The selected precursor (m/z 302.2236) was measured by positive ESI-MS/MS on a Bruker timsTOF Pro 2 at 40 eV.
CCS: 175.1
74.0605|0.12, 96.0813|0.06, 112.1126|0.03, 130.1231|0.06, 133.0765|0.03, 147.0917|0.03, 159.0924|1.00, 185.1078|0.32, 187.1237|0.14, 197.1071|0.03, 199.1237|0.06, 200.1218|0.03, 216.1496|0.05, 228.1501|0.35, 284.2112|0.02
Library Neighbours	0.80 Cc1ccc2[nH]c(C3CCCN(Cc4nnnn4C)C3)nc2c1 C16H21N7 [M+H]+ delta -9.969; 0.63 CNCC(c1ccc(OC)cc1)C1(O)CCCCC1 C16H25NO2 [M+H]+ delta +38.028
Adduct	[M+H]+
Neutral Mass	301.2154
Formula	C18H27N3O
Precursor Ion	C18H28N3O+
Fragments	228.1501 C14H18N3+; 187.1237 C12H15N2+; 185.1078 C12H13N2+; 159.0924 C10H11N2+; 130.1231 C7H16NO+
Rdbe	7
Smiles	Cc1ccc2[nH]c(C3CCCN(CCC(C)(C)O)C3)nc2c1
